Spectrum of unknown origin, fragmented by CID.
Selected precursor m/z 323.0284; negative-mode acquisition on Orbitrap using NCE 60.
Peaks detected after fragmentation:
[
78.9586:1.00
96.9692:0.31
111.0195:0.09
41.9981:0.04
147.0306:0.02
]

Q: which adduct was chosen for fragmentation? [M-H]-
Which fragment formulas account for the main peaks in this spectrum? 111.0195 C4H3N2O2-; 96.9692 H2O4P-; 78.9586 O3P-
What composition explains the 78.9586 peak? O3P-
Which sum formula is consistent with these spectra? C9H13N2O9P
Natural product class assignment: Carbohydrates > Nucleosides > Pyrimidine nucleos(t)ides
Structure, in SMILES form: O=c1ccn(C2OC(COP(=O)(O)O)C(O)C2O)c(=O)[nH]1
Substance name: Uridine 5'-monophosphate
List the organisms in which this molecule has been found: Homo sapiens, Caenorhabditis elegans and others
